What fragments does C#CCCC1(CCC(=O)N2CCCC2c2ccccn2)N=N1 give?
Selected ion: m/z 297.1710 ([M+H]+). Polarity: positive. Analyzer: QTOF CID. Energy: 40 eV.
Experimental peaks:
abundant [30-100%]:
80.050 [C5H6N+]; 117.058 [C8H7N+]; 120.081 [C8H10N+]; 132.081 [C9H10N+]; 149.108 [C9H13N2+]
less abundant [5-30%]:
70.066 [C4H8N+]; 77.039 [C6H5+]; 91.055 [C7H7+]
CCS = 166.6
